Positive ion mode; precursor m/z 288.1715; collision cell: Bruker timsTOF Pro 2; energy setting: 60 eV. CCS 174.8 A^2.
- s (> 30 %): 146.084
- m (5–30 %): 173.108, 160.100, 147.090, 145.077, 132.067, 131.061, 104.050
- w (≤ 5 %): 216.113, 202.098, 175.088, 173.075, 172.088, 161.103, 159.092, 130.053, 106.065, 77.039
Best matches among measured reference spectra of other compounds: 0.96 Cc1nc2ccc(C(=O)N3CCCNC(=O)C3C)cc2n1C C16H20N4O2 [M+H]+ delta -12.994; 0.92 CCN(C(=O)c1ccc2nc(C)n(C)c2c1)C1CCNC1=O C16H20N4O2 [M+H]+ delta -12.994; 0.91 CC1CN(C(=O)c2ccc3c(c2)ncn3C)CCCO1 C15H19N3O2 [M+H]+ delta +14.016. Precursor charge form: [M+H]+. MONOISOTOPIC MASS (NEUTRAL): 287.1634. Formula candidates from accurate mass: C16H21N3O2 (+2.9 ppm), C13H25N3O2S (-8.8 ppm), C11H19F2N7 (-9.7 ppm); 15 CHNOPSFCl formulas within 10 ppm. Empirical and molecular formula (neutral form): C16H21N3O2. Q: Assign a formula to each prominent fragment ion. 216.113 C12H14N3O+, 146.084 C9H10N2+, 145.077 C9H9N2+, 131.061 C8H7N2+. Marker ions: 77.039 = phenyl. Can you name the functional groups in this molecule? amide; benzene ring; imidazole. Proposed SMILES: Cc1nc2ccc(C(=O)N3CCOCCC3C)cc2n1C.
